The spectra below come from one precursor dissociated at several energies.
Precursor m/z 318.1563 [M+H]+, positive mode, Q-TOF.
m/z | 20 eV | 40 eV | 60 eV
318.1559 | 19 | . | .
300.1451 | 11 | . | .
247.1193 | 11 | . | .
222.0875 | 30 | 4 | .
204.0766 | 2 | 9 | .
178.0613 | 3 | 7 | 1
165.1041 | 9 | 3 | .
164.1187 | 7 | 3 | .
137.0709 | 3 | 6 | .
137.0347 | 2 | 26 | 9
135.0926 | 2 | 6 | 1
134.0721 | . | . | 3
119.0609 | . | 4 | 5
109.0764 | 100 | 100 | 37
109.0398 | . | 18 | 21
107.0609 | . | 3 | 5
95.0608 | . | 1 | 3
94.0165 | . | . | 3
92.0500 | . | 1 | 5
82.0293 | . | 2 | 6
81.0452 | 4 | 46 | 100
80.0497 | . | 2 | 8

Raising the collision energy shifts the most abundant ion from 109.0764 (C6H9N2+) to 81.0452 (C4H5N2+).
{"fragments": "300.1451 C15H18N5O2+; 222.0875 C10H12N3O3+; 137.0347 C6H5N2O2+; 109.0764 C6H9N2+; 109.0398 C5H5N2O+; 81.0452 C4H5N2+", "formula": "C15H19N5O3", "smiles": "CCn1cc(C2OCCC2NC(=O)c2ccc(OC)nn2)cn1"}
